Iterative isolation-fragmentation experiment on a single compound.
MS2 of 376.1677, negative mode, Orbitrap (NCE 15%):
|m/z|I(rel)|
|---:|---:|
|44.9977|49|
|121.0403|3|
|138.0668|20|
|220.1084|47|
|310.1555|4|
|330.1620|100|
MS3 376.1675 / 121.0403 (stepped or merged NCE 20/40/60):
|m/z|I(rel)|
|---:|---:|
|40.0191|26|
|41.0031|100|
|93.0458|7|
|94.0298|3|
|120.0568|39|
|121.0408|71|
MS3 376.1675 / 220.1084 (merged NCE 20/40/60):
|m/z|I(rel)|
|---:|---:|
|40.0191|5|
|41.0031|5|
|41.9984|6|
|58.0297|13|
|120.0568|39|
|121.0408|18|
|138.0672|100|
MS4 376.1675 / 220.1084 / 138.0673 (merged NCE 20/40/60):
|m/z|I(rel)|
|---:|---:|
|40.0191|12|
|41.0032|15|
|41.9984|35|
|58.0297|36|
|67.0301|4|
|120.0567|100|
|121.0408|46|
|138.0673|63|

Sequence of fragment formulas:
C19H23FN3O4-, minus C13H18FNO3 gives C6H5N2O-
C19H23FN3O4-, minus C8H9FO2 gives C11H14N3O2-, minus C5H6O gives C6H8N3O-
- Give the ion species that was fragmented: [M+HCOO]-
- Give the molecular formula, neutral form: C18H22FN3O2
- Annotated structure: O=C(CCc1cnc[nH]1)N1CCC(O)(Cc2ccccc2F)CC1
